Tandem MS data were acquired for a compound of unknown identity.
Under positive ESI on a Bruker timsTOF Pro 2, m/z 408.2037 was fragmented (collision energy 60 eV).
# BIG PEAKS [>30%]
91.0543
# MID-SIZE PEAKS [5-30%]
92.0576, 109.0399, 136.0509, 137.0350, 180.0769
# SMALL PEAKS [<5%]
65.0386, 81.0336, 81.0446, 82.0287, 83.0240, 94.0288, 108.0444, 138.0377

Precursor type [M+H]+; M(neutral) = 408.2037 - 1.0073 = 407.1964 Da.
Formula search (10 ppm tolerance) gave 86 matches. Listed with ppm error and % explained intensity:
C19H26FN5O4 -1.1 ppm, 100%
C22H25N5O3 +1.7 ppm, 99%
C14H29N7O5S +3.3 ppm, 100%
C17H26ClN9O +3.8 ppm, 100%
C16H27F2N5O5 -3.9 ppm, 100%
Fragment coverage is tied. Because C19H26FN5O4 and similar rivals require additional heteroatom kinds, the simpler C22H25N5O3 is chosen (+1.7 ppm; RDBE 13).
Formulas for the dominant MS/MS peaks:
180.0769 C8H10N3O2+, loss of C14H16N2O
137.0350 C6H5N2O2+, loss of C16H21N3O
136.0509 C6H6N3O+, loss of C16H20N2O2
109.0399 C5H5N2O+, loss of C17H21N3O2
91.0543 C7H7+, loss of C15H19N5O3; benzyl/tropylium
What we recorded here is 3-(1-benzyl-3,5-dimethyl-1H-pyrazol-4-yl)-4-(6-methoxypyridazine-3-carbonyl)morpholine, with formula C22H25N5O3 and SMILES COc1ccc(C(=O)N2CCOCC2c2c(C)nn(Cc3ccccc3)c2C)nn1.
